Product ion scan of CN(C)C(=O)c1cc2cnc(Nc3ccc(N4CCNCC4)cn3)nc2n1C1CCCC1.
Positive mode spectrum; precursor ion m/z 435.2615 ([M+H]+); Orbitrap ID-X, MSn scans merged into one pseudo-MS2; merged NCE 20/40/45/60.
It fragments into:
tall (>30%)	252.112, 294.146 [C15H16N7+], 322.141 [C16H16N7O+], 435.262 [C23H31N8O+]
medium (5-30%)	180.113, 189.113 [C10H13N4+], 209.070 [C11H7N5+], 210.077 [C11H8N5+], 237.088, 251.104 [C13H11N6+], 267.099, 309.133 [C15H15N7O+], 367.199 [C18H23N8O+]
short (<5%)	56.049 [C3H6N+], 123.055, 132.056 [C7H6N3+], 135.079 [C7H9N3+], 253.083, 394.176
